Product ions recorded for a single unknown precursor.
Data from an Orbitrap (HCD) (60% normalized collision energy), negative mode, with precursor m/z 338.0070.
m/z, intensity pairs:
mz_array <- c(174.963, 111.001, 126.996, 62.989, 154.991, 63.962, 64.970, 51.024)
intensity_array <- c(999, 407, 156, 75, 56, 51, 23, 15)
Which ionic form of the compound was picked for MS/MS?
[M-H]-
Anyone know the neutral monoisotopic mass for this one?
339.0144
Proposed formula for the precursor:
C12H11ClF2NO4S-
Assign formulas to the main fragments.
174.963 C6H4ClO2S-, 111.001 C6H4Cl-, 63.962 O2S-
Label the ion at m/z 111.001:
C6H4Cl-
If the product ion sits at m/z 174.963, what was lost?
C6H7F2NO2
What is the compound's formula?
C12H12ClF2NO4S
How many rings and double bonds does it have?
6
Contained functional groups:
carboxylic acid; sulfonamide; benzene ring; piperidine; aryl chloride
Elucidated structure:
O=C(O)C1CCN(S(=O)(=O)c2cccc(Cl)c2)CC1(F)F
